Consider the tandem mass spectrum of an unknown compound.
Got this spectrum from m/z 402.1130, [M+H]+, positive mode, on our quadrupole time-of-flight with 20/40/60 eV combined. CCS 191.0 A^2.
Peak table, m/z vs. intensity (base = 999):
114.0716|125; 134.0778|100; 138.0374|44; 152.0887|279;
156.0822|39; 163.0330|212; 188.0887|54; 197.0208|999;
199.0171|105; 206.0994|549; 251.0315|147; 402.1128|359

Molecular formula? C17H21F2N3O2S2. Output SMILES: Cc1sc2ncnc(SCCC(=O)N3CCC(F)(F)C(CO)C3)c2c1C.
